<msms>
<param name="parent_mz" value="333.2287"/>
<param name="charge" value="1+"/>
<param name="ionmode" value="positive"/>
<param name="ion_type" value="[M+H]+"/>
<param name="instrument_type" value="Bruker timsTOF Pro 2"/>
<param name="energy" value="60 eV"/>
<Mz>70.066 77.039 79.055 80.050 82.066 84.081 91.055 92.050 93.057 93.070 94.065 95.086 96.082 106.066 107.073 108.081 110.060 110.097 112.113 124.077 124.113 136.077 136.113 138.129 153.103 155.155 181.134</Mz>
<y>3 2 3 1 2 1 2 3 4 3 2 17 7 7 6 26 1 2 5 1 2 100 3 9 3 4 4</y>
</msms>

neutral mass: 332.2212
precursor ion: C18H29N4O2+
fragments: 136.077 C8H10NO+, 108.081 C7H10N+, 95.086 C7H11+
formula: C18H28N4O2
rdbe: 7
groups: tertiary amine, urea, pyridine, piperidine, pyrrolidine
smiles: c1cc(C)n(C)c(=O)c1CNC(=O)N1CCCC12CCN(C)CC2
